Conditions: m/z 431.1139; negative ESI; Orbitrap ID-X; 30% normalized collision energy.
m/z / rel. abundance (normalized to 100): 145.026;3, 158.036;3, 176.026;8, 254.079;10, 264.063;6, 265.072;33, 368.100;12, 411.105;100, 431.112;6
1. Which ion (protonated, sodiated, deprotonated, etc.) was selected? [M-H]-
2. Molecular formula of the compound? C21H16F4N4O2
3. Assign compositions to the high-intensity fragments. 368.100 C20H13F3N3O-, 158.036 C8H4N3O-
4. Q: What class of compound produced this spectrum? Trifluoromethylbenzenes
5. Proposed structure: CC1=C(C(=O)Nc2cc3cn[nH]c3cc2F)C(c2ccc(C(F)(F)F)cc2)CC(=O)N1
